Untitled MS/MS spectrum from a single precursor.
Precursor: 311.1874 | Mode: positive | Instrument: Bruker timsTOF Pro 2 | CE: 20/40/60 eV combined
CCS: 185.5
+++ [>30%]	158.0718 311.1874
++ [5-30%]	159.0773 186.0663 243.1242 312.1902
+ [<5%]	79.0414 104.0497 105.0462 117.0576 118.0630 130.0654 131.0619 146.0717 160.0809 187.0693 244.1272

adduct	[M+H]+
formula	C18H22N4O
groups	amide, pyridine, pyrazole
smiles	CC(C1CC1)N(C(=O)Cn1nccc1-c1ccncc1)C1CC1
